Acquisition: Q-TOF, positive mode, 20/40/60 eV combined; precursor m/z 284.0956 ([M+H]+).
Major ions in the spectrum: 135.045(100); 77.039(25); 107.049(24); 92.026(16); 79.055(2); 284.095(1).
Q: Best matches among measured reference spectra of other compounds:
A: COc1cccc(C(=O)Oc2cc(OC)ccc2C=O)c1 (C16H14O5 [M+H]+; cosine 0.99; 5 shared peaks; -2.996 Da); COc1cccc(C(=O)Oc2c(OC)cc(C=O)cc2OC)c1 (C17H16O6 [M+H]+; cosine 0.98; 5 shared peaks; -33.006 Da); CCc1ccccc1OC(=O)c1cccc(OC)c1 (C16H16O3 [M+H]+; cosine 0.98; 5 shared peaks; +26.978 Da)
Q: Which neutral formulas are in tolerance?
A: C13H17NO4S (+1.7 ppm), C10H15F2NO6 (+5.6 ppm), C11H14FN5OS (-7.0 ppm); 26 CHNOPSFCl formulas within 10 ppm
Q: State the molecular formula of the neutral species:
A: C13H17NO4S
Q: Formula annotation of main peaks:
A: 135.045 C8H7O2+; 107.049 C7H7O+; 92.026 C6H4O+; 77.039 C6H5+
Q: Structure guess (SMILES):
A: COc1cccc(C(=O)NC2CCS(=O)(=O)C2C)c1
